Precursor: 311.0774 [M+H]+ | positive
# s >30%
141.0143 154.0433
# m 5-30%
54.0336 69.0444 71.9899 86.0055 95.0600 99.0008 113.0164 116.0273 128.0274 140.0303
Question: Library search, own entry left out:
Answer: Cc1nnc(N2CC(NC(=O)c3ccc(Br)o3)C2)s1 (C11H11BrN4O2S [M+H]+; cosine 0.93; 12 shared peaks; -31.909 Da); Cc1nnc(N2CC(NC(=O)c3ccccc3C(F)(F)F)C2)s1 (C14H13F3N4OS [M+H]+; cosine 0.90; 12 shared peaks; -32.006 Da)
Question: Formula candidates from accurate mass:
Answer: C13H12F2N4OS (+0.4 ppm), C8H16F2O10 (-3.3 ppm), C16H11FN4S (+4.1 ppm); 34 CHNOPSFCl formulas within 5 ppm
Question: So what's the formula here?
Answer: C13H12F2N4OS
Question: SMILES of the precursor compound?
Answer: Fc1cccc(F)c1C(=O)NC1CN(c2nnc(C)s2)C1
Question: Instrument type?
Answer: Orbitrap ID-X
Question: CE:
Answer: NCE 60
